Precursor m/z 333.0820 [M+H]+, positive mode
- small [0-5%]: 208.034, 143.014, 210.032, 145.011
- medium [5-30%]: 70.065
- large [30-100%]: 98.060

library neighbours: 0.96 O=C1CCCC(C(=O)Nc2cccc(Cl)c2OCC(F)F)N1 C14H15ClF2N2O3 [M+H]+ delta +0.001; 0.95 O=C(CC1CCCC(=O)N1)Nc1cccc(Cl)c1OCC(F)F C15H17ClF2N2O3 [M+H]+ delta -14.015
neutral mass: 332.0739
formula: C14H15ClF2N2O3
fragments: 208.034 C8H9ClF2NO+, 98.060 C5H8NO+, 70.065 C4H8N+
rdbe: 7
smiles: O=C1CCCC(C(=O)Nc2ccc(Cl)cc2OCC(F)F)N1
name: (2R)-N-[4-chloro-2-(2,2-difluoroethoxy)phenyl]-6-oxopiperidine-2-carboxamide
instrument: Bruker timsTOF Pro 2
collision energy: 40 eV
ccs: 176.4
